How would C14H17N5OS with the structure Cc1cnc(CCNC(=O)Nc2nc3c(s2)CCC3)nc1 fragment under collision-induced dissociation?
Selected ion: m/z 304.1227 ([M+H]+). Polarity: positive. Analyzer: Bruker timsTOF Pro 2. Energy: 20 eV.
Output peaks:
109.0767,"10" (C6H9N2+)
121.0768,"16" (C7H9N2+)
138.1034,"100" (C7H12N3+)
141.0487,"4" (C6H9N2S+)
164.0825,"4" (C8H10N3O+)
167.0282,"91" (C7H7N2OS+)
